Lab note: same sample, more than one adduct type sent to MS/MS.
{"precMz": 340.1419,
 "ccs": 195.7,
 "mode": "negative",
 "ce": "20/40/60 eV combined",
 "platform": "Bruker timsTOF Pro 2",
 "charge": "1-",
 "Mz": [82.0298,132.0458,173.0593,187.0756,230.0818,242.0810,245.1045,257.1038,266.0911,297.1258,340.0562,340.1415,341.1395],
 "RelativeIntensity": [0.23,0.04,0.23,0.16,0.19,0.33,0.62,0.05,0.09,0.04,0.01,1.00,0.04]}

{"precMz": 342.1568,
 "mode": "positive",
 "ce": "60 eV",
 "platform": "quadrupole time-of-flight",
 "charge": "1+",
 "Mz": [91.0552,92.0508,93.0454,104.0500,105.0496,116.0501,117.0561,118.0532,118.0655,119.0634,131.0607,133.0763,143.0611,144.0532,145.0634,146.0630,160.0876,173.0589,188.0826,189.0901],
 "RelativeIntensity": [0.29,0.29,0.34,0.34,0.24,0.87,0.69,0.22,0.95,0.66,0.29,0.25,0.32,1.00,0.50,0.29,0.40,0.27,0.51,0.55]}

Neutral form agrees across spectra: 341.1492 from 340.1419 as [M-H]-; 341.1495 from 342.1568 as [M+H]+.
Which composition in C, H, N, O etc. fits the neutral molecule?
C17H19N5O3
Product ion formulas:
from the [M+H]+ precursor, 188.0826 C10H10N3O+, 160.0876 C9H10N3+, 93.0454 C5H5N2+
Give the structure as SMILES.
Cc1cc(CN(C)C(=O)c2cc(C3CC3)nc3c2c(=O)[nH]n3C)no1
